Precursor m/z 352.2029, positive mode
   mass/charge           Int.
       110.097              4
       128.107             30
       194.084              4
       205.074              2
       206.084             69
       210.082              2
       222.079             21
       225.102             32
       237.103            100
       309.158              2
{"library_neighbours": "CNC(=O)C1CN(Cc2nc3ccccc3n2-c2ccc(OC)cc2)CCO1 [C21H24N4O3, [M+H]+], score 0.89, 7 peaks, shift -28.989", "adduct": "[M+H]+", "candidate_formulas": "C11H26FN9OS (-2.5 ppm), C21H25N3O2 (+2.7 ppm), C18H29ClF3N (+4.4 ppm), C16H25F4N3O (+6.4 ppm); 31 CHNOPSFCl formulas within 10 ppm", "formula": "C21H25N3O2", "smiles": "COc1ccc(-n2c(CN(C)CC3(CO)CC3)nc3ccccc32)cc1", "instrument": "Bruker timsTOF Pro 2", "collision_energy": "40 eV", "ccs": "187.1"}
